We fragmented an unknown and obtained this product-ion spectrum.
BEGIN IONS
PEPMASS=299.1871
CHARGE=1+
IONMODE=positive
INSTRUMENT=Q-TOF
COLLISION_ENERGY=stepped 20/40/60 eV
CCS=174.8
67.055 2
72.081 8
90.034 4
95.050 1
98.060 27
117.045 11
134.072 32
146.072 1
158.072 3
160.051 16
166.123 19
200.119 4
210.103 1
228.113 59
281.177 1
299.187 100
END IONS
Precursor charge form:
[M+H]+
Anyone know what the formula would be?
C17H22N4O
Canonical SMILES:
c1(NC2CCC(C(=O)N3CCCC3)C2)cc(C#N)cc(C)n1
